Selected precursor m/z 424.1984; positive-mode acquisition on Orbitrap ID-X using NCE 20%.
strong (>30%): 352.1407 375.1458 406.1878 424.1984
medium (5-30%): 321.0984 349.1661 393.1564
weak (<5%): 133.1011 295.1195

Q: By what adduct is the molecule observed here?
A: [M+H]+
Q: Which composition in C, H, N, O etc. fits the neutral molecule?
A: C22H25N5O4
Q: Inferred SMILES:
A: CNC(=O)Nc1cc(Oc2cncc(C)c2)c(-c2ccc(OCC(C)(C)O)nc2)cn1
